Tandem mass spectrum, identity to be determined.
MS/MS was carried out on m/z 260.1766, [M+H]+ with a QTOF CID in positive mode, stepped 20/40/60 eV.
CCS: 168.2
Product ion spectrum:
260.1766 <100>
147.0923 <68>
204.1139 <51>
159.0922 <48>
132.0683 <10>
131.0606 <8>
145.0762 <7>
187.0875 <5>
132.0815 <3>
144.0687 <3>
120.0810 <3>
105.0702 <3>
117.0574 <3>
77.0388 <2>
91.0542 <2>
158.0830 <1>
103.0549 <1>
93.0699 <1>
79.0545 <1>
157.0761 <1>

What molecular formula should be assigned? C15H21N3O
Elucidated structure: Cc1cc2ncn(CC(=O)NC(C)(C)C)c2cc1C
